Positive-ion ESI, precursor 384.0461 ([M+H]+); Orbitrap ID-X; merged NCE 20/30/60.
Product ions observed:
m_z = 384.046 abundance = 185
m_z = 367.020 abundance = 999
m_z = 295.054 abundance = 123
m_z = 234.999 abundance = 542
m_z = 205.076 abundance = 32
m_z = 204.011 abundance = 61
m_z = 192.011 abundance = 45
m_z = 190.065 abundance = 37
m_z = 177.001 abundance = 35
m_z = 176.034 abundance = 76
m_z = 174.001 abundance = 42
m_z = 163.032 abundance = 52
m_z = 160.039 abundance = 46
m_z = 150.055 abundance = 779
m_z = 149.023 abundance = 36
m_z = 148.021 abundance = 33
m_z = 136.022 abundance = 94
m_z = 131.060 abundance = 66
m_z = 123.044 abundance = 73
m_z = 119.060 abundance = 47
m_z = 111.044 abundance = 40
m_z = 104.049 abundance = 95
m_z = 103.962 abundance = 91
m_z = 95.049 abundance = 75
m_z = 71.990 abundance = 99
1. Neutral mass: 383.0398
2. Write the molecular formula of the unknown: C18H13N3O3S2
3. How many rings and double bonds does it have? 14
4. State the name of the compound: 5-(1,3-benzodioxol-5-yl)-3-phenyl-2-thioxo-2,3,5,6-tetrahydro[1,3]thiazolo[4,5-d]pyrimidin-7(4H)-one
5. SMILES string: O=C1NC(c2ccc3c(c2)OCO3)Nc2c1sc(=S)n2-c1ccccc1
